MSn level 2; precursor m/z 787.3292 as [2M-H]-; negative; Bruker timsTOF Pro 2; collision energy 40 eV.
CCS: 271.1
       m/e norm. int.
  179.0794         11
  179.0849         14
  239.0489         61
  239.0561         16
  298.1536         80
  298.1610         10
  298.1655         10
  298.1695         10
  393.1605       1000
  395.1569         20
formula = C18H26N4O4S
smiles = C12CCCN(C(=O)NCc3ccc(CS(=O)(=O)NC)cc3)C1CN(C)C2=O
